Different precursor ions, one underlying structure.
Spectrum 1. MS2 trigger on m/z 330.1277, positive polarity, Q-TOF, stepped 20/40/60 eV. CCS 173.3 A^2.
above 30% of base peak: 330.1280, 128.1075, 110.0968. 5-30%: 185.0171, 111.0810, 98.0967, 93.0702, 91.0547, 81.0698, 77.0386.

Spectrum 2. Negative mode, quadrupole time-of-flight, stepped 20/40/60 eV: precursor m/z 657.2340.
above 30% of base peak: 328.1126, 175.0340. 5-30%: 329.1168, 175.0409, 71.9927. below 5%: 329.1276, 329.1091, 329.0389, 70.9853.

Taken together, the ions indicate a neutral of 329.1204 from 330.1277 as [M+H]+; 329.1206 from 657.2340 as [2M-H]-.
Question: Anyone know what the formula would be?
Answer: C17H19N3O2S
Question: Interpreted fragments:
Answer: from the [2M-H]- precursor, 328.1126 C17H18N3O2S-; 175.0340 C9H7N2S-
Question: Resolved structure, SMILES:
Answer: O=C(Nc1csnc1-c1ccccc1)NC1CCOC1C1CC1
